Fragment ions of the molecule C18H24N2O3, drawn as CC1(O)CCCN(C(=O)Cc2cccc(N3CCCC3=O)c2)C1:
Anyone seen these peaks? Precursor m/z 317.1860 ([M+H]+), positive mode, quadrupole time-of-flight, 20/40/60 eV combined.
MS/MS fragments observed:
| m/z | rel. int. |
|---|---|
| 98.0970 | 100 |
| 118.0661 | 5 |
| 146.0972 | 9 |
| 174.0923 | 42 |
| 299.1765 | 83 |
| 317.1872 | 5 |
CCS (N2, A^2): 173.3
